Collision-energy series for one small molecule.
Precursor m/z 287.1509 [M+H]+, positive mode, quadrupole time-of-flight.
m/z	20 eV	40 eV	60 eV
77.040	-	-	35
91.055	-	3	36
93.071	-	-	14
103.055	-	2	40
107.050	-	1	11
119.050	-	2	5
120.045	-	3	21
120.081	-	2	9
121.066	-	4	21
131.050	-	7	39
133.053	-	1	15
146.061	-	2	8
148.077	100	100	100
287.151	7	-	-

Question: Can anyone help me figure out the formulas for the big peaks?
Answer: 148.077 C9H10NO+, 133.053 C6H5N4+, 131.050 C9H7O+, 121.066 C8H9O+, 120.045 C7H6NO+, 107.050 C7H7O+, 103.055 C8H7+, 93.071 C7H9+
Question: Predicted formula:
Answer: C15H18N4O2
Question: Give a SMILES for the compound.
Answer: N(C(=O)C1NCCOc2ccccc21)c1cnn(CC)c1
